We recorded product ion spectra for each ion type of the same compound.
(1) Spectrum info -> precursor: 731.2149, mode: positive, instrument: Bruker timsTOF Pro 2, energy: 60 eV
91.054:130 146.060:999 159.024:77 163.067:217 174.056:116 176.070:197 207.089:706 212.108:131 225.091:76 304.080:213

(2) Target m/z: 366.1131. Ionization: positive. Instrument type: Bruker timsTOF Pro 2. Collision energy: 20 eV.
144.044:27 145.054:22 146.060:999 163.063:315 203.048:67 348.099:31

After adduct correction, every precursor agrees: 365.1038 from 731.2149 as [2M+H]+; 365.1058 from 366.1131 as [M+H]+.
Formula	C16H19N3O5S
Fragments	from the [M+H]+ precursor, 348.099 C16H18N3O4S+; 203.048 C7H11N2O3S+; 163.063 C9H9NO2+; 146.060 C9H8NO+
Smiles	COCn1nc(C)c(S(=O)(=O)N2CCc3cccc(C(=O)O)c32)c1C
